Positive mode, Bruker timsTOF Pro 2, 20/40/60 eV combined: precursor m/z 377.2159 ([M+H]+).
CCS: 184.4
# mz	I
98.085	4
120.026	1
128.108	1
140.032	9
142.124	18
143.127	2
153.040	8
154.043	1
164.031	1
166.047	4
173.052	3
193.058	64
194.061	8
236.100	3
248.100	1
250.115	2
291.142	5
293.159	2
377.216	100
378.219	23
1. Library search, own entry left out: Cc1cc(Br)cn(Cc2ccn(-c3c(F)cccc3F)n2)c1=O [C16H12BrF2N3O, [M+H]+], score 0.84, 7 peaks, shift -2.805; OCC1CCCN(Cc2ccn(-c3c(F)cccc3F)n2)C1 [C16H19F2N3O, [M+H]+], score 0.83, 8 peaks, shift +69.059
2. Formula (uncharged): C20H26F2N4O
3. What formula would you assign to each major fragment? 291.142 C15H17F2N4+; 193.058 C10H7F2N2+; 142.124 C8H16NO+
4. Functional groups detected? amide, tertiary amine, benzene ring, pyrazole, aryl fluoride
5. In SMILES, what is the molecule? CC(C)(C)C(=O)N1CCCN(Cc2ccn(-c3c(F)cccc3F)n2)CC1
